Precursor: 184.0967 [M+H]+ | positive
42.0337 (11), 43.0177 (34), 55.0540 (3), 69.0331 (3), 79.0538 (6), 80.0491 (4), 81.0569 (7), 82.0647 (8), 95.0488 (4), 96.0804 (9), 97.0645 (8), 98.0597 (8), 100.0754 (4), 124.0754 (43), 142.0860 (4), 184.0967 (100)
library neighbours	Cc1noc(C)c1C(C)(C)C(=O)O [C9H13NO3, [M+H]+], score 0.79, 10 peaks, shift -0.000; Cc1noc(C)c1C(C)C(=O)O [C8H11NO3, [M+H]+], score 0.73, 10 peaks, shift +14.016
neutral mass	183.0895
formula	C9H13NO3
fragments	124.0754 C7H10NO+; 96.0804 C6H10N+; 43.0177 C2H3O+
groups	carboxylic acid
smiles	Cc1noc(C)c1C(C)CC(=O)O
instrument	Orbitrap ID-X
collision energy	merged NCE 20/30/60
